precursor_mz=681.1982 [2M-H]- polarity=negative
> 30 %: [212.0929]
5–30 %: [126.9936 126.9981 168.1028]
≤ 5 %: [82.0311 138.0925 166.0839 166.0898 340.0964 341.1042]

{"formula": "C16H20ClNO5", "smiles": "O=C(O)CN(C(=O)CCOc1ccc(Cl)cc1)C1CCOCC1", "instrument": "Bruker timsTOF Pro 2", "collision_energy": "40 eV", "ccs": "257.7"}
